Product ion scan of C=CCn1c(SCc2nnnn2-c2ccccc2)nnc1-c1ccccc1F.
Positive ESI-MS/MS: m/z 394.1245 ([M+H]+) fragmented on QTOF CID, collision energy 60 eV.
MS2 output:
peak_mz | int
---: | ---:
77.0389 | 1000
102.0344 | 320
104.0502 | 268
119.0612 | 76
122.0409 | 445
130.0410 | 54
131.0614 | 574
195.0271 | 78
CCS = 193.6
